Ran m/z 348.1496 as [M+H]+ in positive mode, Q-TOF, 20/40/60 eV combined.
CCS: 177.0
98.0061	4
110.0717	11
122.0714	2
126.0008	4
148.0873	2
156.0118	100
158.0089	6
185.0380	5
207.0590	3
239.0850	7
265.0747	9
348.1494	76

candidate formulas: C11H16F3N9O (-1.9 ppm), C16H21N5O2S (+2.1 ppm), C13H25ClF3N3S (+3.9 ppm), C8H26ClN9S2 (-5.2 ppm), C8H17F4N9O2 (-5.2 ppm); 65 CHNOPSFCl formulas within 10 ppm
formula: C16H21N5O2S
rdbe: 9
groups: amide, methoxy, piperidine, thiazole
smiles: COCc1nc(C(=O)N2CCC(Nc3ccc(C)nn3)CC2)cs1
